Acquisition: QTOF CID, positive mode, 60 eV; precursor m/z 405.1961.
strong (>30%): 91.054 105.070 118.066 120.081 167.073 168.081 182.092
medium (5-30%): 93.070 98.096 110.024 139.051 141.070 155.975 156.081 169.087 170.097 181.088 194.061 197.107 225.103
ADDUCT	[M+H]+
NEUTRAL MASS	404.1882
FORMULA	C20H28N4O3S
DIAGNOSTIC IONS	91.054 = benzyl/tropylium
SMILES	CC1CCN(Cc2cccc(CNS(=O)(=O)c3cc(C(N)=O)n(C)c3)c2)CC1
